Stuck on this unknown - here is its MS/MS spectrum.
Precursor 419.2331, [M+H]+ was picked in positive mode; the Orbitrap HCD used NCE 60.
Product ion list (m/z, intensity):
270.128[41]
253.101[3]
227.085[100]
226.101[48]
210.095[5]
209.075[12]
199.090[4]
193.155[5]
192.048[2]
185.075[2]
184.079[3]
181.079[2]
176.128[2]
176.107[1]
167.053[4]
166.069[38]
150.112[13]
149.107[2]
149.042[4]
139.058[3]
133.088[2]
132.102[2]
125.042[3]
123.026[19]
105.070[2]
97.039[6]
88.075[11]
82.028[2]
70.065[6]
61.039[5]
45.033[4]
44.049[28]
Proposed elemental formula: C18H34N4O5S. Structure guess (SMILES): NCCOCCOCCOCCNC(=O)CCCCC1SCC2NC(=O)NC21. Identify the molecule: Biotin-PEG3-Amine.
